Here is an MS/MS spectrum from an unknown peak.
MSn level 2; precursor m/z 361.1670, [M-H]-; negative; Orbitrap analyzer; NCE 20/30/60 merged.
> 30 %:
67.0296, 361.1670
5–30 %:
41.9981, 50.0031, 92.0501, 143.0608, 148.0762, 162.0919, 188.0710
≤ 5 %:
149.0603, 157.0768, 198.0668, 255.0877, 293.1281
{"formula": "C21H22N4O2", "smiles": "Cc1cc(C)cc(C(=O)NCC(=O)NCc2ccccc2-n2ccnc2)c1"}
